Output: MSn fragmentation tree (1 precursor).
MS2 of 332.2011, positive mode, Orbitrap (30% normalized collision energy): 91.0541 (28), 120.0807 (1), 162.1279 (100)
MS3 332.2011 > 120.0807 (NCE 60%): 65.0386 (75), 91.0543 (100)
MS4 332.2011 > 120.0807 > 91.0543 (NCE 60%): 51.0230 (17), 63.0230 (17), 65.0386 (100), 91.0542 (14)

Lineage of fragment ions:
C23H26NO+ -(C15H16O)-> C8H10N+ -(CH3N)-> C7H7+
{"adduct": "[M+H]+", "formula": "C23H25NO", "smiles": "CC(C)N(CCC(=O)c1ccc2ccccc2c1)Cc1ccccc1"}
